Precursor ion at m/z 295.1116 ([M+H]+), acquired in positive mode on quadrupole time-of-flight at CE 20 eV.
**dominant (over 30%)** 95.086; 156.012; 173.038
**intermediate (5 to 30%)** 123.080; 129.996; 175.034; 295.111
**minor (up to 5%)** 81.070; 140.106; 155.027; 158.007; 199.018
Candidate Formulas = C14H18N2O3S (+1.7 ppm), C17H14F4 (+3.9 ppm), C14H21ClF2S (+7.7 ppm); 38 CHNOPSFCl formulas within 10 ppm
Formula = C14H18N2O3S
Precursor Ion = C14H19N2O3S+
Smiles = CC(NC(=O)CC1=CCCCC1)c1ncc(C(=O)O)s1
